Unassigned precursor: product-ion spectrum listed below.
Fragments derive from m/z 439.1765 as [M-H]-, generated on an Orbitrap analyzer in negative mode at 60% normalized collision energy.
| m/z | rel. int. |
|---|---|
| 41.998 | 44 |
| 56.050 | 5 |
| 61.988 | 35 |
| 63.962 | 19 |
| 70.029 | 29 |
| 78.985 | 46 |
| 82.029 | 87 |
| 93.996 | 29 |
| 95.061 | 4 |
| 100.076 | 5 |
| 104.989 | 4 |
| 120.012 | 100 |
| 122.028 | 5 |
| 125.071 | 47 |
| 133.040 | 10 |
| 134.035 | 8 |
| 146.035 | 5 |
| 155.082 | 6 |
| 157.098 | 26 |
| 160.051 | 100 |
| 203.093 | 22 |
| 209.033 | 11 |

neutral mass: 440.1842
diagnostic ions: 41.998 = cyanate
formula: C18H28N6O5S
rdbe: 8
smiles: COCCN1CCN(C(=O)Nc2ccc(N3CCN(S(C)(=O)=O)CC3)nc2)CC1=O
